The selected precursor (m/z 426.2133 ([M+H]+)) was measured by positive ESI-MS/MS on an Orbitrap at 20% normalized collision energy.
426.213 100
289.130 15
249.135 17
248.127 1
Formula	C22H27N5O4
Precursor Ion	C22H28N5O4+
Smiles	CCOc1ccc(NC(=O)Cn2c(N3CCOCC3)nc3cc(C)n(C)c3c2=O)cc1
Name	2-[5,6-DIMETHYL-2-(MORPHOLIN-4-YL)-4-OXO-3H,4H,5H-PYRROLO[3,2-D]PYRIMIDIN-3-YL]-N-(4-ETHOXYPHENYL)ACETAMIDE
